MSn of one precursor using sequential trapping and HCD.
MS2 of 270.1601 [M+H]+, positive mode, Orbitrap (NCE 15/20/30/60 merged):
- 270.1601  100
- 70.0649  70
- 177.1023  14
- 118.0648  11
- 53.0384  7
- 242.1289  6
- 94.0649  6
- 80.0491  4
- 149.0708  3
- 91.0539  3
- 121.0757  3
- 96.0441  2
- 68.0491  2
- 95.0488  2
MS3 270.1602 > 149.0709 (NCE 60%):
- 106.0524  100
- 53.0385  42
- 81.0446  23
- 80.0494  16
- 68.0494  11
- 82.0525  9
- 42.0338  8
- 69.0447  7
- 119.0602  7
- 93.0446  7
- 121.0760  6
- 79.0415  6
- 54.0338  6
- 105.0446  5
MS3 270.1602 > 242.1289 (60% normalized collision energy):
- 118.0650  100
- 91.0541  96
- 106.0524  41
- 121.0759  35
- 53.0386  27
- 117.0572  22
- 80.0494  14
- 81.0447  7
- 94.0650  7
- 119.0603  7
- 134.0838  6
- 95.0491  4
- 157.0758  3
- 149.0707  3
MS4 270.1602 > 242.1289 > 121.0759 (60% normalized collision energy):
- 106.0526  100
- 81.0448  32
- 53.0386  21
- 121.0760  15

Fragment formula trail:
C16H20N3O+ -(C8H11N)-> C8H9N2O+
C16H20N3O+ -(C2H4)-> C14H16N3O+ -(C7H7NO)-> C7H9N2+
{"formula": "C16H19N3O", "smiles": "N#CC1(CC(=O)N2CCC(Nc3ccccc3)C2)CC1", "name": "1-{2-oxo-2-[3-(phenylamino)pyrrolidin-1-yl]ethyl}cyclopropane-1-carbonitrile"}
